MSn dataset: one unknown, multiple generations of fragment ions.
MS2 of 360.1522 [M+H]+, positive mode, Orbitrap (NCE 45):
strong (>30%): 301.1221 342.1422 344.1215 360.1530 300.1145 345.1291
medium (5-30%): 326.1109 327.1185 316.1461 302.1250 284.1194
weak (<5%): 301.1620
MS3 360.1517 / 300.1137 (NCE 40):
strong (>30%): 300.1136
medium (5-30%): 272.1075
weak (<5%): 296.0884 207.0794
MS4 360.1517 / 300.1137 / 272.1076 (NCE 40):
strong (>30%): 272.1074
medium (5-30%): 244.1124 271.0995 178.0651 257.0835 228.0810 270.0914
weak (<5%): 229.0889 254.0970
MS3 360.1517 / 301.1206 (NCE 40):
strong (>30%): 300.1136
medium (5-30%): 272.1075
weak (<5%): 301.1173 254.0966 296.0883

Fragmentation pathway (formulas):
C20H19BN3O3+, minus CH5BO2 gives C19H14N3O+, minus N2 gives C19H14NO+
C20H19BN3O3+, minus CH4BO2 gives C19H15N3O+
FORMULA	C20H18BN3O3
SMILES	COc1c(B(O)O)cccc1-c1nc2ccc3[nH]ncc3c2c2c1CCC2
